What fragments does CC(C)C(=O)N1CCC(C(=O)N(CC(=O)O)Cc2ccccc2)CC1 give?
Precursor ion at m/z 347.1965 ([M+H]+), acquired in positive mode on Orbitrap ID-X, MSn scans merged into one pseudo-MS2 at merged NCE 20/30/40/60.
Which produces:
'55.0542' '29' [C4H7+]
'56.0494' '22' [C3H6N+]
'65.0385' '14' [C5H5+]
'82.0650' '6' [C5H8N+]
'84.0807' '54' [C5H10N+]
'91.0541' '38' [C7H7+]
'94.0650' '6' [C6H8N+]
'112.0757' '100' [C6H10NO+]
'166.0864' '13' [C9H12NO2+]
'182.1178' '11' [C10H16NO2+]
'277.1551' '6' [C15H21N2O3+]
'347.1965' '12' [C19H27N2O4+]
